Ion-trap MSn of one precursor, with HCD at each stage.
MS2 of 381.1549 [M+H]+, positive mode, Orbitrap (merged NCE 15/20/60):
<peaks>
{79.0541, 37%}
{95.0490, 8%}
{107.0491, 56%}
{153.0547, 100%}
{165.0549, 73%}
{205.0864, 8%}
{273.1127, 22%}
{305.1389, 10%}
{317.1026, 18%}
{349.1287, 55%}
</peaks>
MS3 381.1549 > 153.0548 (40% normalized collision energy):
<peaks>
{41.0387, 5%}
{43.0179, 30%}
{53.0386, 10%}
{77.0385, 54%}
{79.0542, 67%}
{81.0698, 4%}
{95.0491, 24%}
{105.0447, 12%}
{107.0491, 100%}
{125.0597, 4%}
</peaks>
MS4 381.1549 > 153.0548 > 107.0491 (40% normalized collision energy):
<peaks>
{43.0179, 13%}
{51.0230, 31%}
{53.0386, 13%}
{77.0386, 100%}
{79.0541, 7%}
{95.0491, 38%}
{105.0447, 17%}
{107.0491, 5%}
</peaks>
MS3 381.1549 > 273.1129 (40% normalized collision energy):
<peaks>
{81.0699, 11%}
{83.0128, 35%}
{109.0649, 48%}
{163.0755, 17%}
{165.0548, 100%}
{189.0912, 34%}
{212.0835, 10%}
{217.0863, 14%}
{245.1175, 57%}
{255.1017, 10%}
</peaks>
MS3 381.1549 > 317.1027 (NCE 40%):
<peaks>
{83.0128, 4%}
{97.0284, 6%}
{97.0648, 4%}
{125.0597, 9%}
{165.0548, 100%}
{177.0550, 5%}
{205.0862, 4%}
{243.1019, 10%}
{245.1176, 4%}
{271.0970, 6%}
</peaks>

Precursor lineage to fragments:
C19H25O8+ -(C11H16O5)-> C8H9O3+ -(CH2O2)-> C7H7O+
C19H25O8+ -(C3H8O4)-> C16H17O4+
C19H25O8+ -(C2H8O2)-> C17H17O6+
FORMULA: C19H24O8
SMILES: COC(=O)c1c(C)cc(OC2=C(C)C(=O)C(O)C(C)(OC)C2O)c(C)c1O
